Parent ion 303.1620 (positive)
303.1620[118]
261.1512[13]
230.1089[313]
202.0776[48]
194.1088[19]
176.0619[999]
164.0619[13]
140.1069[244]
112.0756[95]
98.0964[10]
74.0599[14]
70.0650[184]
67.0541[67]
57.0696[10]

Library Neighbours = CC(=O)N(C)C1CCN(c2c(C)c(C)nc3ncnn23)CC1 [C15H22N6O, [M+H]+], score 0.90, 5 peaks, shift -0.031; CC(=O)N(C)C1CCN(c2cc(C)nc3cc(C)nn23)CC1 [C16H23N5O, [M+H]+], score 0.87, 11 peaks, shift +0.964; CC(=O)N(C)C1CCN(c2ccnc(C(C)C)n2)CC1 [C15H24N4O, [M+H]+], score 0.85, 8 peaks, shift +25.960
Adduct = [M+H]+
Candidate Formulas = C16H19FN4O (+1.4 ppm), C12H24F2O6 (+2.1 ppm), C8H23FN6O3S (+3.6 ppm); 10 CHNOPSFCl formulas within 5 ppm
Formula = C16H19FN4O
Fragments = 230.1089 C13H13FN3+, 202.0776 C11H9FN3+, 176.0619 C9H7FN3+, 140.1069 C8H14NO+, 112.0756 C6H10NO+, 70.0650 C4H8N+, 67.0541 C5H7+
Groups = amide, benzene ring, piperidine, pyrimidine, aryl fluoride
Smiles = CC(=O)N(C)C1CCN(c2ncnc3cc(F)ccc23)CC1
Name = N-[1-(7-fluoroquinazolin-4-yl)piperidin-4-yl]-N-methylacetamide
Instrument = Orbitrap ID-X
Collision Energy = 45% (normalized)
